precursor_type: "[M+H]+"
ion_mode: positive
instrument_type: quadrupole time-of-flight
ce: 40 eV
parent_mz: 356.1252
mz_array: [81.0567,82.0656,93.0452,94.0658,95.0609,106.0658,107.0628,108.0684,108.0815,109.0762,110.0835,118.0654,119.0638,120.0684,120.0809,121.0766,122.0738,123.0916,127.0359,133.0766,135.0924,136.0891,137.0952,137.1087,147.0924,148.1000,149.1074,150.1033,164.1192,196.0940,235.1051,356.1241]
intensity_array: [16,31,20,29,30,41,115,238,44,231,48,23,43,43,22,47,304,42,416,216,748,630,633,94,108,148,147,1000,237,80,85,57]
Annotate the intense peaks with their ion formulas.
127.0359 C7H5F2+; 109.0762 C6H9N2+; 108.0684 C6H8N2+
What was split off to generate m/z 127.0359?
C9H15N3O2S
Elemental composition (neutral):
C16H19F2N3O2S
Calculate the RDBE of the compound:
8
Translate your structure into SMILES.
CN(C1CCCc2c1cnn2C)S(=O)(=O)Cc1c(F)cccc1F
